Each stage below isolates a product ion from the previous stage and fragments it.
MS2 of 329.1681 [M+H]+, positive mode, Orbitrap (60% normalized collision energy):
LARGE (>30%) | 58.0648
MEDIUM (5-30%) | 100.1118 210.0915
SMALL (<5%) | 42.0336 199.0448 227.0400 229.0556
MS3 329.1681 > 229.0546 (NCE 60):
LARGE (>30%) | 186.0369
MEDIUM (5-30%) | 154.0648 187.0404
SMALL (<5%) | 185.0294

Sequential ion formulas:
C19H25N2OS+ -(C6H14N)-> C13H11NOS+
Candidate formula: C19H24N2OS. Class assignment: Benzothiazines / Phenothiazines. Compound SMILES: COc1ccc2c(c1)N(CC(C)CN(C)C)c1ccccc1S2. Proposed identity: Levomepromazine.
